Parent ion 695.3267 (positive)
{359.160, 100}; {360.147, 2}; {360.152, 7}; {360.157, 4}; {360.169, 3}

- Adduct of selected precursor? [2M+Na]+
- Provide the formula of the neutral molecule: C18H20N6O
- What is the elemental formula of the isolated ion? C36H40N12NaO2+
- Annotate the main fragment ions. 359.160 C18H20N6NaO+
- Instrument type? Bruker timsTOF Pro 2
- Which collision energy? 20 eV
- CCS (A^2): 269.7
